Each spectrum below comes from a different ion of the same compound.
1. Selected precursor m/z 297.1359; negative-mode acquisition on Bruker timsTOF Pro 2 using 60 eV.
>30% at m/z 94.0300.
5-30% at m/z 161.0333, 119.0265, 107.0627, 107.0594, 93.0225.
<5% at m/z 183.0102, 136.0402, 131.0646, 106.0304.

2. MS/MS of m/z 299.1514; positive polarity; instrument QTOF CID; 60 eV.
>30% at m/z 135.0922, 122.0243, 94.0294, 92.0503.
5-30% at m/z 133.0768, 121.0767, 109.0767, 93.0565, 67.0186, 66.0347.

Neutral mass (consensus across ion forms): 298.1432 from 297.1359 as [M-H]-; 298.1441 from 299.1514 as [M+H]+
What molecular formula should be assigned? C16H18N4O2
Label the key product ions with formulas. from the [M-H]- precursor, 136.0402 C7H6NO2-; 119.0265 C6H3N2O-; 107.0627 C6H7N2-; 106.0304 C6H4NO-; 94.0300 C5H4NO-
Identify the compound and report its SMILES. c1cnc(N2CCN(C(=O)c3cc[nH]c(=O)c3)CC2)cc1C
